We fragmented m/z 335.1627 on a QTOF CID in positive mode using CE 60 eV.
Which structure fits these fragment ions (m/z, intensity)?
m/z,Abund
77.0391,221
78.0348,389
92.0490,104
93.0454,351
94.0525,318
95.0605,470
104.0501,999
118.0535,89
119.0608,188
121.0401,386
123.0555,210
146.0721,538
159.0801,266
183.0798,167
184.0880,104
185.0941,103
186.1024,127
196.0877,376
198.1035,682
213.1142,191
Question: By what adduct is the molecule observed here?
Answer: [M+H]+
Question: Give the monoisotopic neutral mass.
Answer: 334.1542
Question: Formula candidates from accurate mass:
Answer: C18H18N6O (+3.6 ppm), C18H26N2S2 (+5.0 ppm), C15H22N6OS (-6.5 ppm), C16H28FO2PS (+6.8 ppm); 46 CHNOPSFCl formulas within 10 ppm
Question: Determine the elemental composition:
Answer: C18H18N6O
Question: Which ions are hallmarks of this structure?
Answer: 77.0391 = phenyl
Question: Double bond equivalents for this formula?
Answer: 13
Question: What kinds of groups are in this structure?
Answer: amide; benzene ring; pyrrolidine
Question: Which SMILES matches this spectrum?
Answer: Cc1nnccc1C(=O)N1CCCC1c1nc(-c2ccccc2)n[nH]1
